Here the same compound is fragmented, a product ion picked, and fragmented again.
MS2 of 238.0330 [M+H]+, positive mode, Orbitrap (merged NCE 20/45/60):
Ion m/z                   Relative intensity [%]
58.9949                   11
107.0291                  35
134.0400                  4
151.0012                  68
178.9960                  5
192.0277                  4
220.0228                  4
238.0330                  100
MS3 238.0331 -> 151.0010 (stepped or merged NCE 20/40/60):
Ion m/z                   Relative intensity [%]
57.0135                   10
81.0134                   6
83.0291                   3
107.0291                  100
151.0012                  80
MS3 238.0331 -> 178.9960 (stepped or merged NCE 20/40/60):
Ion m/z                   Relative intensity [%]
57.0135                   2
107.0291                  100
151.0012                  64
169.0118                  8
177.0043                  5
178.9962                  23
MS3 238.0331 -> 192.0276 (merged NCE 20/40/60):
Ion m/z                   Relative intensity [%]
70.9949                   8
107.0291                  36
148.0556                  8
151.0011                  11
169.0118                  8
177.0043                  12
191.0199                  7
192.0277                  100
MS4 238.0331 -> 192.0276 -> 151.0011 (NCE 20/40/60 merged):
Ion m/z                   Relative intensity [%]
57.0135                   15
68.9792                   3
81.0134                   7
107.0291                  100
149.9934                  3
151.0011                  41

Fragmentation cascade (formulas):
C11H9FNO2S+ -(C2H5NO)-> C9H4FOS+
C11H9FNO2S+ -(CH2O2)-> C10H7FNS+ -(C2H3N)-> C8H4FS+
What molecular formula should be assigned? C11H8FNO2S. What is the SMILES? c1(-c2ccc(F)cc2)sc(C)nc1C(=O)O.
